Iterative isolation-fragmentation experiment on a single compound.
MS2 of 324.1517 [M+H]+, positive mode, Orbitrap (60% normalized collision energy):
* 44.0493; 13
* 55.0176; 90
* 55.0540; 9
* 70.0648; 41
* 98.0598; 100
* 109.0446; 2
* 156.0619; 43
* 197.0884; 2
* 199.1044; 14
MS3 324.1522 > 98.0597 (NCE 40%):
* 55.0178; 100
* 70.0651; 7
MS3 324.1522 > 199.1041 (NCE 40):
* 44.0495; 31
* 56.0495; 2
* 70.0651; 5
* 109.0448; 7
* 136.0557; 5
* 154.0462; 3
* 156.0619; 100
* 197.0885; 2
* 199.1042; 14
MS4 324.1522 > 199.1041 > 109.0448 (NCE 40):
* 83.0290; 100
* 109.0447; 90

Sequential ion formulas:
C16H20F2N3O2+ -(C11H12F2N2O)-> C5H8NO+
C16H20F2N3O2+ -(C6H7NO2)-> C10H13F2N2+
- Elemental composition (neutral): C16H19F2N3O2
- SMILES: O=C1CCCC(C(=O)N2CCN(c3cccc(F)c3F)CC2)N1
